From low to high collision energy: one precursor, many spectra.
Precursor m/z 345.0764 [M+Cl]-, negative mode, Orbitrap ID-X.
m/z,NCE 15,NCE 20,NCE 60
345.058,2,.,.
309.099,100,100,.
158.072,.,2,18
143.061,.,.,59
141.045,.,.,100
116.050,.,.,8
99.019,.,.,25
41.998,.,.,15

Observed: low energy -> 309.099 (C16H13N4O3-) base peak; high energy -> 141.045 (C9H5N2-) base peak.
Determine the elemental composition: C16H14N4O3
Structure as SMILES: O=C(CNC(=O)c1ccco1)NN=Cc1c[nH]c2ccccc12
